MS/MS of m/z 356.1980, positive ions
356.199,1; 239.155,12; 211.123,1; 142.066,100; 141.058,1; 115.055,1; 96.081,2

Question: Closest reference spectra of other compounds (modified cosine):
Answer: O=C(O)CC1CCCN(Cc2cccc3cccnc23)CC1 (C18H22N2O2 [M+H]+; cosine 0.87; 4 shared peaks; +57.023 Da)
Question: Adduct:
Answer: [M+H]+
Question: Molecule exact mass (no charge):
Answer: 355.1896
Question: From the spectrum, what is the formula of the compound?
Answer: C20H25N3O3
Question: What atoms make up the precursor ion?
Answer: C20H26N3O3+
Question: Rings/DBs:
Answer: 10
Question: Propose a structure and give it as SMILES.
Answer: c1ccc2cccc(CN3CCCC(N(CC(=O)O)C(C)=O)CC3)c2n1
Question: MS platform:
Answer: Bruker timsTOF Pro 2
Question: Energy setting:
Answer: 40 eV
Question: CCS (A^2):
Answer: 182.2
